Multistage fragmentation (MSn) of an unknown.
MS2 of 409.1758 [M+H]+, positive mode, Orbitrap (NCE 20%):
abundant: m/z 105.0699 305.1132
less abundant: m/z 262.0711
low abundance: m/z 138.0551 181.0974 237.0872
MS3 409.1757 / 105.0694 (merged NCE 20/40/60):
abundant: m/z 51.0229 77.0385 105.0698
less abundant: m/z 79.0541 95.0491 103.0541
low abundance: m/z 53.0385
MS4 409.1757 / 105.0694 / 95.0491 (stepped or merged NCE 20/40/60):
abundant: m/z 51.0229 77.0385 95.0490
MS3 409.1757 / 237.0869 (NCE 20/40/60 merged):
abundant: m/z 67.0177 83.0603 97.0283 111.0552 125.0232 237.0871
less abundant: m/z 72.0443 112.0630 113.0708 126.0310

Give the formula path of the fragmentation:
C23H25N2O5+, minus C15H16N2O5 gives C8H9+
C23H25N2O5+, minus C12H12O gives C11H13N2O4+
- Predicted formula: C23H24N2O5
- Inferred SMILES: CC(Oc1coc(CN2CCN(C(=O)c3ccco3)CC2)cc1=O)c1ccccc1
